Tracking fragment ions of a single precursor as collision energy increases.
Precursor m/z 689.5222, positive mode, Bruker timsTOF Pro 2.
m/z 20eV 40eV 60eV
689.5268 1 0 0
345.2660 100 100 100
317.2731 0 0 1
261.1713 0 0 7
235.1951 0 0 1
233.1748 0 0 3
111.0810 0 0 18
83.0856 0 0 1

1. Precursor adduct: [2M+H]+
2. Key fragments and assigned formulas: 345.2660 C20H33N4O+, 111.0810 C7H11O+
3. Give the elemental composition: C20H32N4O
4. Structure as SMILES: CCCC1(C(=O)N2CCC(c3cc(C4CCNCC4)n[nH]3)CC2)CC1
